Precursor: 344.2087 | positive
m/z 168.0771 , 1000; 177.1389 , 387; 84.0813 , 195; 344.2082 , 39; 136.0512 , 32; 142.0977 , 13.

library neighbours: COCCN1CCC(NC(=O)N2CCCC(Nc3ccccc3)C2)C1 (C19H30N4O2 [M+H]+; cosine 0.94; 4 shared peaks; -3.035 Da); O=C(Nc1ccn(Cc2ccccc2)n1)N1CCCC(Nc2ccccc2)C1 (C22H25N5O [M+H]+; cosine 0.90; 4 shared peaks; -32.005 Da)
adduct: [M+H]+
neutral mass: 343.2008
candidate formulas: C18H25N5O2 (+1.7 ppm), C14H30FNO7 (+2.3 ppm), C18H33NOS2 (+3.1 ppm), C10H29N7O4S (+3.6 ppm), C13H26ClN9 (+4.2 ppm); 29 CHNOPSFCl formulas within 10 ppm
formula: C18H25N5O2
rdbe: 9
groups: methoxy, aniline nitrogen, urea, benzene ring, piperidine, pyrazole
smiles: COCCn1ccc(NC(=O)N2CCCC(Nc3ccccc3)C2)n1
instrument: Bruker timsTOF Pro 2
collision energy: 20 eV
ccs: 179.3
